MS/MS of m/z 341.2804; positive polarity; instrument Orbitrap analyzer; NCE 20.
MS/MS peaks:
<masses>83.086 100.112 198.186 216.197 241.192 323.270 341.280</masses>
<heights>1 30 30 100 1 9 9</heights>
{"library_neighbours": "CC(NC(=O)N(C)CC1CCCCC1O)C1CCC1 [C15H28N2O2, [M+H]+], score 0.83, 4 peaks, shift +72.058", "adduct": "[M+H]+", "candidate_formulas": "C19H36N2O3 (+1.6 ppm)", "formula": "C19H36N2O3", "precursor_ion": "C19H37N2O3+", "fragments": "323.270 C19H35N2O2+; 216.197 C12H26NO2+; 198.186 C12H24NO+; 100.112 C6H14N+", "class": "Fatty acids and conjugates", "name": "CUDA", "smiles": "C1(NC(=O)NCCCCCCCCCCCC(=O)O)CCCCC1"}
